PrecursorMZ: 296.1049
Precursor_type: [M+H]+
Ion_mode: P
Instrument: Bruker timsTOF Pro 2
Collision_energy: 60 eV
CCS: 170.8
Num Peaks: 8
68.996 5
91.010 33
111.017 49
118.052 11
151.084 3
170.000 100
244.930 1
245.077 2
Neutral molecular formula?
C11H16F3N3OS
Output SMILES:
CC(C)(C)OC1CC(Nc2nnc(C(F)(F)F)s2)C1
